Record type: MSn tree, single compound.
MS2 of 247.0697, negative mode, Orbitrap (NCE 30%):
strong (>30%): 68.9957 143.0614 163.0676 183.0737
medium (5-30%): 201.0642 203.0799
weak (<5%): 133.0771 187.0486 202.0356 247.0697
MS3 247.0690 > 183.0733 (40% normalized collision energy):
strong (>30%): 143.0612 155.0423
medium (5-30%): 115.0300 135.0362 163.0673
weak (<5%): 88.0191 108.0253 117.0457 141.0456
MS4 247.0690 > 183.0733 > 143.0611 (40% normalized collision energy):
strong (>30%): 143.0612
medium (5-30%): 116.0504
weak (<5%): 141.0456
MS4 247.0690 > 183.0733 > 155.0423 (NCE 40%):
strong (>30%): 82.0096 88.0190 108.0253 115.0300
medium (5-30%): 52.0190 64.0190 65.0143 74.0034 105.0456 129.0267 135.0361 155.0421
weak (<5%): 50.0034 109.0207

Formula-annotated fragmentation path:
C10H10F3N2O2- -(CHFO2)-> C9H9F2N2- -(F2H2)-> C9H7N2-
C10H10F3N2O2- -(CHFO2)-> C9H9F2N2- -(C2H4)-> C7H5F2N2-
Q: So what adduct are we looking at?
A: [M-H]-
Q: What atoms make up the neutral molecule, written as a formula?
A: C10H11F3N2O2
Q: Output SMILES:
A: O=C(O)Cn1nc(C(F)(F)F)c2c1CCCC2
